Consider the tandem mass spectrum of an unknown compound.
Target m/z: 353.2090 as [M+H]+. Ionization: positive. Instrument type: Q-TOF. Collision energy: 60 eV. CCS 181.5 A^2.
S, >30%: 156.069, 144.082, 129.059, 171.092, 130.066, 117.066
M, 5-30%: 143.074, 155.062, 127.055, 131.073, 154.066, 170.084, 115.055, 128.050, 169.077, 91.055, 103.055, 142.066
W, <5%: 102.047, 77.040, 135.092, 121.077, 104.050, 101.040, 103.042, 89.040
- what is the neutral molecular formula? C19H24N6O
- Which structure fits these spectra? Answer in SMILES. COC1CN(Cc2ccnn2-c2ccccc2C)CC1c1cn(C)nn1
